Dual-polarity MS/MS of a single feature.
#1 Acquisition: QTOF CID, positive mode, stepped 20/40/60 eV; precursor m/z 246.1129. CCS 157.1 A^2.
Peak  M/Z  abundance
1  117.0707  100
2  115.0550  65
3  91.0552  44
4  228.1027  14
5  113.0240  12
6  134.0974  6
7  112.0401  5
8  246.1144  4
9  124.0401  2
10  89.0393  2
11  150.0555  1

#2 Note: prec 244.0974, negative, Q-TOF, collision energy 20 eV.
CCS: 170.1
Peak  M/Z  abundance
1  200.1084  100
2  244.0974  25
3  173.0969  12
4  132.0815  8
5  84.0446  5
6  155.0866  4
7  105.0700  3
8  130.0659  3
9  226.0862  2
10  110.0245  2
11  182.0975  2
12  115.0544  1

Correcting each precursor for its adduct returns 245.1056 from 246.1129 as [M+H]+, 245.1047 from 244.0974 as [M-H]-.
FORMULA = C14H15NO3
FRAGMENTS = from the [M-H]- precursor, 200.1084 C13H14NO-; 173.0969 C12H13O-; 132.0815 C9H10N-; 105.0700 C8H9-; 84.0446 C4H6NO-
SMILES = O=C(O)C1CC1C(=O)NCC1Cc2ccccc21
NAME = 2-[({bicyclo[4.2.0]octa-1,3,5-trien-7-yl}methyl)carbamoyl]cyclopropane-1-carboxylic acid
